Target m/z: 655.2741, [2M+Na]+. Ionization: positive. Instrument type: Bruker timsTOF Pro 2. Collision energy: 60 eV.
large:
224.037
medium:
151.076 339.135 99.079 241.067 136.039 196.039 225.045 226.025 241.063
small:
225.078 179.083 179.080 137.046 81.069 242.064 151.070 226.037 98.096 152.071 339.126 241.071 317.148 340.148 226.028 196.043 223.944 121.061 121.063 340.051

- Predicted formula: C17H20N2O4
- Double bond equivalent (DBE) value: 9
- Give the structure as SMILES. COc1ccc(CN(C)C(=O)c2ccn(C)c(=O)c2)c(OC)c1
- Known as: N-[(2,4-dimethoxyphenyl)methyl]-N,1-dimethyl-2-oxo-1,2-dihydropyridine-4-carboxamide
